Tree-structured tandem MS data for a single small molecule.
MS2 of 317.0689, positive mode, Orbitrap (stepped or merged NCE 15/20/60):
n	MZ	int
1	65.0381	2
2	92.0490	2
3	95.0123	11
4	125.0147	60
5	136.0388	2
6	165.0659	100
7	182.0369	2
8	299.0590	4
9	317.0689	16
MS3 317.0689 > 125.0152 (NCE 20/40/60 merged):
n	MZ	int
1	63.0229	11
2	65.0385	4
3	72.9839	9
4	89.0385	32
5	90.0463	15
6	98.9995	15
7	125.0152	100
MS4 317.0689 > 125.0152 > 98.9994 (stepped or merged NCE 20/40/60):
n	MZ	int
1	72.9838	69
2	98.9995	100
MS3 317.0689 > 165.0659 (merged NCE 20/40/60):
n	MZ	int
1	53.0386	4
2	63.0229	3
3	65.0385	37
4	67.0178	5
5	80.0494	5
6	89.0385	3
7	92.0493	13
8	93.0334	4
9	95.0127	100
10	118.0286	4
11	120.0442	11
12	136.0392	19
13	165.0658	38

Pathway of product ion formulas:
C16H14ClN2O3+ -(C9H8N2O3)-> C7H6Cl+ -(C2H2)-> C5H4Cl+
C16H14ClN2O3+ -(C8H5ClO)-> C8H9N2O2+
1. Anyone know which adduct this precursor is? [M+H]+
2. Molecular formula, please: C16H13ClN2O3
3. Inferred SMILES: O=C(Cc1ccccc1Cl)NCc1cc(-c2ccco2)on1
